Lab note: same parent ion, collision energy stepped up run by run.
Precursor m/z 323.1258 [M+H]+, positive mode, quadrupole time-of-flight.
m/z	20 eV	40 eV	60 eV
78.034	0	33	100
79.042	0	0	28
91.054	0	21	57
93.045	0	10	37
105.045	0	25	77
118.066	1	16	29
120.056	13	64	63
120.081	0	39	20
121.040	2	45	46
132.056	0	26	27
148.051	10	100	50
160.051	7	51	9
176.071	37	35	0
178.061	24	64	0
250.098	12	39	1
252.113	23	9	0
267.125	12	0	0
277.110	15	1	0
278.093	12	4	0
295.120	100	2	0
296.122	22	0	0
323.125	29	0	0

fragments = 148.051 C7H6N3O+, 121.040 C6H5N2O+, 120.056 C6H6N3+, 105.045 C6H5N2+, 93.045 C5H5N2+, 91.054 C7H7+, 79.042 C5H5N+, 78.034 C5H4N+
formula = C16H14N6O2
smiles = Cc1cccc(-n2cc(C(=O)Nc3cnccc3C(N)=O)nn2)c1
